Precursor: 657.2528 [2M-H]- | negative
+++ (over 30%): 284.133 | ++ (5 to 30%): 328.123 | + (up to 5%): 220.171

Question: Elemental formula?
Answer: C15H23NO5S
Question: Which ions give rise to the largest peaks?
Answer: 328.123 C15H22NO5S-, 284.133 C14H22NO3S-
Question: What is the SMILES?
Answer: C1CS(=O)(=O)CCC1CNC(=O)C1(C(=O)O)CC2(CCC2)C1
Question: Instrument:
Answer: Bruker timsTOF Pro 2
Question: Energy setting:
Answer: 40 eV
Question: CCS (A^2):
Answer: 254.4
